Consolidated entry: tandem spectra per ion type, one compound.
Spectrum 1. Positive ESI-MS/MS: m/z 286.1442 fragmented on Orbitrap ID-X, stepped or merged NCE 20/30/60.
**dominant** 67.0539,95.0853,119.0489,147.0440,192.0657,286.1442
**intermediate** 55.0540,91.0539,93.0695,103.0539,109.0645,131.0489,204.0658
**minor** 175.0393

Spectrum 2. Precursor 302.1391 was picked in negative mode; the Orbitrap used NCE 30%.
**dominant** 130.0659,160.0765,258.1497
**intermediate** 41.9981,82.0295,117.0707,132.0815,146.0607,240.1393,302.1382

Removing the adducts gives 303.1475 from 286.1442 as [M+H-H2O]+; 303.1464 from 302.1391 as [M-H]-.
Q: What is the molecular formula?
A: C17H21NO4
Q: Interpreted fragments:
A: from the [M+H-H2O]+ precursor, 192.0657 C10H10NO3+; 147.0440 C9H7O2+; 119.0489 C8H7O+; 95.0853 C7H11+; 67.0539 C5H7+
Q: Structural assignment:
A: O=C1OC(C(=O)NCC2(O)CCCCC2)Cc2ccccc21
